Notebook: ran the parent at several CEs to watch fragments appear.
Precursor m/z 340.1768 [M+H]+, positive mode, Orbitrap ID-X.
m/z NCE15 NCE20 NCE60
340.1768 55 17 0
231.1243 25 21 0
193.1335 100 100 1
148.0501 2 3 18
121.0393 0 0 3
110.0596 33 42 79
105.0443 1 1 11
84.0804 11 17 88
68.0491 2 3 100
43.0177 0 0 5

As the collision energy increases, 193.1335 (C11H17N2O+) gives way to 68.0491 (C4H6N+) as the dominant ion.
Key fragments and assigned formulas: 231.1243 C12H15N4O+; 193.1335 C11H17N2O+; 148.0501 C7H6N3O+; 110.0596 C6H8NO+; 105.0443 C6H5N2+; 84.0804 C5H10N+; 68.0491 C4H6N+. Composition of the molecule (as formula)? C18H21N5O2. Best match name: 3-(5-{1-[(3,5-DIMETHYL-1,2-OXAZOL-4-YL)METHYL]PIPERIDIN-2-YL}-1,2,4-OXADIAZOL-3-YL)PYRIDINE. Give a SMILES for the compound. Cc1onc(C)c1CN1CCCCC1c1nc(-c2cccnc2)no1.
